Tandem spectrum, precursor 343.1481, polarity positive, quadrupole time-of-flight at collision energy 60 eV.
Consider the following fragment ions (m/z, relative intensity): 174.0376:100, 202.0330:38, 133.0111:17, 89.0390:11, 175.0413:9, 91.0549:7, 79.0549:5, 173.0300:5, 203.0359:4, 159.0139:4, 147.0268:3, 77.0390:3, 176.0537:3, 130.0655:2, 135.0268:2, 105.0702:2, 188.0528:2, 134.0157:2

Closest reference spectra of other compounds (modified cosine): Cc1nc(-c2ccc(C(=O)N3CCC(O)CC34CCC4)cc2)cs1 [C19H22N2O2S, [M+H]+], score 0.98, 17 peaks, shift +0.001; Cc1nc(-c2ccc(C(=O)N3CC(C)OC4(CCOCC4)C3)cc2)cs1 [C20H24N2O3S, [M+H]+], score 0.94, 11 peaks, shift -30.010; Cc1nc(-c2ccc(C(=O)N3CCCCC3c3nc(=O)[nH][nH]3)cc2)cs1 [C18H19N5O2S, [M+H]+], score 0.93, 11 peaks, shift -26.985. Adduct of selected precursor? [M+H]+. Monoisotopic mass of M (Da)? 342.1402. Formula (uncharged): C19H22N2O2S. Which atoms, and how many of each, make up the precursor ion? C19H23N2O2S+. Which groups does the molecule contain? amide, alcohol, benzene ring, piperidine, thiazole. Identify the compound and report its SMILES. Cc1nc(-c2ccc(C(=O)N3CC4CCC3C(CO)C4)cc2)cs1.
